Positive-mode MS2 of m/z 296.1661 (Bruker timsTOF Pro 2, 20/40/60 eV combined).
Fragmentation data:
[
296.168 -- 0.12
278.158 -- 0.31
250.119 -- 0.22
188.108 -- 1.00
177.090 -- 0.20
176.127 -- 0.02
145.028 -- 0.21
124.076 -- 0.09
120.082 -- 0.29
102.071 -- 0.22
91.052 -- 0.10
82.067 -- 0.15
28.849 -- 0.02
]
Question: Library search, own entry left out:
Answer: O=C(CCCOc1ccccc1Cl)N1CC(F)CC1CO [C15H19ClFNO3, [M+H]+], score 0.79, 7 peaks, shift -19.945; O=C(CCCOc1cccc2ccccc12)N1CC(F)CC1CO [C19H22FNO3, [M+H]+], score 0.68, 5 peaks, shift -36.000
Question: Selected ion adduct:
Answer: [M+H]+
Question: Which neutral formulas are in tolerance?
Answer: C16H22FNO3 (+1.5 ppm), C12H21N7S (+3.1 ppm), C13H26FNO3S (-9.9 ppm); 18 CHNOPSFCl formulas within 10 ppm
Question: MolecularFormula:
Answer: C16H22FNO3
Question: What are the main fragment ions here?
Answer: 278.158 C16H21FNO2+; 188.108 C9H15FNO2+; 120.082 C5H11FNO+; 102.071 C5H9FN+; 82.067 C5H8N+
Question: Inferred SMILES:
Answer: OCC1CC(F)CN1C(=O)CCCOc1ccc(C)cc1
